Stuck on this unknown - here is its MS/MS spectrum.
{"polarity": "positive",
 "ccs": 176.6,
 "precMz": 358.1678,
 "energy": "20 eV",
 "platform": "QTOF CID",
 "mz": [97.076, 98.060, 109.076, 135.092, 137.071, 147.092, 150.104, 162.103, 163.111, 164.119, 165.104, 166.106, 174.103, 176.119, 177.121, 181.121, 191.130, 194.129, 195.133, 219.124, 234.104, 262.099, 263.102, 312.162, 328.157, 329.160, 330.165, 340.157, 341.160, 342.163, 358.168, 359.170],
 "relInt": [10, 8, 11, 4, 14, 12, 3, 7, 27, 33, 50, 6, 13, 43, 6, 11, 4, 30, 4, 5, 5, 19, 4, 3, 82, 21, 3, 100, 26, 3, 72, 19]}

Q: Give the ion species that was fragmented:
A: [M+H]+
Q: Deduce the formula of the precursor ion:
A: C18H21FN5O2+
Q: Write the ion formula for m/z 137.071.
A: C7H9N2O+
Q: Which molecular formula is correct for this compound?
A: C18H20FN5O2
Q: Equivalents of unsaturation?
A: 11
Q: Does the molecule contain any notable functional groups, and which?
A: secondary amine; benzene ring; pyrazole; aryl fluoride
Q: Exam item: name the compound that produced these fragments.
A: (2R,3S)-2-(1,3-dimethyl-1H-pyrazol-4-yl)-N-{[3-(4-fluorophenyl)-1,2,4-oxadiazol-5-yl]methyl}oxolan-3-amine
Q: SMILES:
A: Cc1nn(C)cc1C1OCCC1NCc1nc(-c2ccc(F)cc2)no1
